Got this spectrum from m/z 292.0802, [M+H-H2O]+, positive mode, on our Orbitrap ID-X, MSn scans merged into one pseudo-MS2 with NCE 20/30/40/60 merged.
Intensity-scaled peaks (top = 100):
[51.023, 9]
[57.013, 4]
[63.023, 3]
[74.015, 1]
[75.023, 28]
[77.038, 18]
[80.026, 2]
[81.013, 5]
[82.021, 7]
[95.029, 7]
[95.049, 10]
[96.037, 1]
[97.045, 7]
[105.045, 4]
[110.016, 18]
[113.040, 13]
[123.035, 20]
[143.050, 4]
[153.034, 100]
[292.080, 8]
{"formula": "C15H16FNO3S", "smiles": "COc1ccc(C(=O)NCC(C)(O)c2cccs2)cc1F"}
